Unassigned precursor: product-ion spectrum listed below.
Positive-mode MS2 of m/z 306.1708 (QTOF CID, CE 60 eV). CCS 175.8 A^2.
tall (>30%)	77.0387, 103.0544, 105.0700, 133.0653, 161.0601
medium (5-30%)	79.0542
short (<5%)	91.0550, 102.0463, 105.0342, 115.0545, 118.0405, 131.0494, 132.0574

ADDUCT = [M+H]+
NEUTRAL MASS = 305.1627
PRECURSOR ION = C17H24NO4+
FRAGMENTS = 161.0601 C10H9O2+; 133.0653 C9H9O+; 131.0494 C9H7O+; 105.0700 C8H9+; 103.0544 C8H7+; 91.0550 C7H7+; 79.0542 C6H7+; 77.0387 C6H5+
DIAGNOSTIC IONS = 91.0550 = benzyl/tropylium; 77.0387 = phenyl
FORMULA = C17H23NO4
RDBE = 7
GROUPS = carboxylic acid; amide; benzene ring
SMILES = CCC(CC)(CNC(=O)c1ccc2c(c1)CCOC2)C(=O)O
